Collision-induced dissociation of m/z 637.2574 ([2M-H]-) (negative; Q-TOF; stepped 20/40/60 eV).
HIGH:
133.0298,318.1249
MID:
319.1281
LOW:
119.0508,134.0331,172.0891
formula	C19H17N3O2
groups	amide, benzene ring, pyrazole
smiles	Cc1cnn(-c2ccccc2)c1NC(=O)C1COc2ccccc21
name	N-(4-methyl-1-phenyl-1H-pyrazol-5-yl)-2,3-dihydro-1-benzofuran-3-carboxamide
